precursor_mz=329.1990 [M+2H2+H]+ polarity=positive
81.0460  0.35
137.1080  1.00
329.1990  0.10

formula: C15H24N4O2S
smiles: NCc1nc(C(=O)N2CCCCC2CN2CCOCC2)cs1
name: 1-(4-{2-[(morpholin-4-yl)methyl]piperidine-1-carbonyl}-1,3-thiazol-2-yl)methanamine
instrument: Bruker timsTOF Pro 2
collision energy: 20 eV
ccs: 185.1
